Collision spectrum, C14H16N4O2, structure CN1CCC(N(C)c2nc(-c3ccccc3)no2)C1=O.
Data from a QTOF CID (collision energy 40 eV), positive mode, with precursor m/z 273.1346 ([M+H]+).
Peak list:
strong (>30%): 70.065 [C4H8N+] 77.039 [C6H5+] 127.087 [C6H11N2O+] 145.040 [C8H5N2O+]
medium (5-30%): 68.049 [C4H6N+] 84.045 [C4H6NO+]
weak (<5%): 98.060 [C5H8NO+] 117.045 [C7H5N2+]
CCS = 160.1
